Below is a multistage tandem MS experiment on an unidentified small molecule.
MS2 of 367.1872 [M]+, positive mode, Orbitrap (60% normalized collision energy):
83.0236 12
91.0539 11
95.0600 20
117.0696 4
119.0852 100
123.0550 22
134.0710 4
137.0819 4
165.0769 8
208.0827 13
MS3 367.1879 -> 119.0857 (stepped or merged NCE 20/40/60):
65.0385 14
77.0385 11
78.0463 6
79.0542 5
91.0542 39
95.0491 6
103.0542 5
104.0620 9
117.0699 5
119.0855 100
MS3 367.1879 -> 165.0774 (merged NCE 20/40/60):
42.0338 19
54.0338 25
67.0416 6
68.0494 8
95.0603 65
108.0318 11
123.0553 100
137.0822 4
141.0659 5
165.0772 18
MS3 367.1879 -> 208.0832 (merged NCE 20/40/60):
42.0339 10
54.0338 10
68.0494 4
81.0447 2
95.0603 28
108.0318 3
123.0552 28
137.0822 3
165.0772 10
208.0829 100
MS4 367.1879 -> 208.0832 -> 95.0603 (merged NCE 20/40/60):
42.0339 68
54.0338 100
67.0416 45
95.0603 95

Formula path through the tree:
C19H23N6O2+ -(C10H12N6O2)-> C9H11+
C19H23N6O2+ -(C12H14N2O)-> C7H9N4O+
C19H23N6O2+ -(C11H13N)-> C8H10N5O2+ -(C3H3N3O2)-> C5H7N2+
FORMULA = C19H23N6O2+
SMILES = CC1=NNC2=[N+](C1C)C1C(=O)N(Cc3cc(C)ccc3C)C(=O)N(C)C1=N2
